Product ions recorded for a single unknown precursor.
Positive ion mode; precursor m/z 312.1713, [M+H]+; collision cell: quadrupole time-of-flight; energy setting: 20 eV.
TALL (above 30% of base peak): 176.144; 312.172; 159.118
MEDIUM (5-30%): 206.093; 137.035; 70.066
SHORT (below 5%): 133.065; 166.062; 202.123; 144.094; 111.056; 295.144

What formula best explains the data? C18H21N3O2. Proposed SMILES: c1cc(C2CCCN2C(=O)c2cc(C(N)=O)c[nH]2)cc(C)c1C. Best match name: 5-[2-(3,4-dimethylphenyl)pyrrolidine-1-carbonyl]-1H-pyrrole-3-carboxamide.
